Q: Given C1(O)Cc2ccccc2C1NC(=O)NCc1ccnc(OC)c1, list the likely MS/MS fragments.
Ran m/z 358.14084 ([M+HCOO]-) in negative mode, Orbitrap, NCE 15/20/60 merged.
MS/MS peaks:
<mz_array>41.99808 44.99772 130.06564 135.05584 148.07623 163.05067 294.12431 312.13492</mz_array>
<intensity_array>0.05 1.00 0.17 0.06 0.09 0.93 0.38 0.83</intensity_array>
